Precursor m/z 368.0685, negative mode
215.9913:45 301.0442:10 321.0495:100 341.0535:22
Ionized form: [M-H]-. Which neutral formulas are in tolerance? C11H22Cl2FNO7 (+0.1 ppm), C16H14F3N3O2S (-0.3 ppm), C14H25ClNO2PS2 (+1.3 ppm), C18H18ClF2NOS (-2.1 ppm), C21H11N3O4 (+2.2 ppm); 69 CHNOPSFCl formulas within 5 ppm. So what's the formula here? C16H14F3N3O2S. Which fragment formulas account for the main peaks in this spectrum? 301.0442 C15H10FN2O2S-. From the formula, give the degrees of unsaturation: 10. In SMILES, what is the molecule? CCCNC(=O)CSc1nc(-c2ccco2)cc(C(F)(F)F)c1C#N. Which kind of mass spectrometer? Orbitrap ID-X, MSn scans merged into one pseudo-MS2. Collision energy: stepped or merged NCE 15/20/40/60.
